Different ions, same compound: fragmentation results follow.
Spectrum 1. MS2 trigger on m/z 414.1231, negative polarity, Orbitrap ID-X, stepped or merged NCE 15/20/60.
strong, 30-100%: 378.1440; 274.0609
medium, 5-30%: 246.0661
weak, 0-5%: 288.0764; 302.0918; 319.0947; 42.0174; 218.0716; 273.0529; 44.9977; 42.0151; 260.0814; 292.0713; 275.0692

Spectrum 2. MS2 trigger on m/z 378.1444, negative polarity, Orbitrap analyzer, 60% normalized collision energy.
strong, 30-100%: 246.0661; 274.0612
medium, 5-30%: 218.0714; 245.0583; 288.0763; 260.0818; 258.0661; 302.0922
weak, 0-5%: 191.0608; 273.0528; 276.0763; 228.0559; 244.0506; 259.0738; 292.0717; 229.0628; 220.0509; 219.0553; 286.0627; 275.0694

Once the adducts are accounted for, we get 379.1537 from 414.1231 as [M+Cl]-; 379.1517 from 378.1444 as [M-H]-.
{"formula": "C21H21N3O4", "class": "Organoheterocyclic compounds > Diazanaphthalenes > Benzodiazines", "smiles": "C#Cc1cccc(Nc2ncnc3cc(OCCOC)c(OCCO)cc23)c1"}
